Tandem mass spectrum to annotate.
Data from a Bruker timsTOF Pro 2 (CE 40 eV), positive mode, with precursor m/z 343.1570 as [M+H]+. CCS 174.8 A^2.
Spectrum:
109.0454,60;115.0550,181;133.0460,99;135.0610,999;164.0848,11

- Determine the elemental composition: C18H19FN4O2
- Functional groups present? amide; benzene ring; pyrrolidine; pyrimidine; aryl fluoride
- What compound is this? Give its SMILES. Nc1nc(O)cc(C2CCN(C(=O)C3(c4ccccc4F)CC3)C2)n1
